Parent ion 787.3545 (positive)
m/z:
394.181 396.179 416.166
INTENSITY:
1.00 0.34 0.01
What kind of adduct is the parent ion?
[2M+H]+
What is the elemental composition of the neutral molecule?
C19H25ClFN5O
Instrument:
Bruker timsTOF Pro 2
Which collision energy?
20 eV
Collision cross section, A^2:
263.6
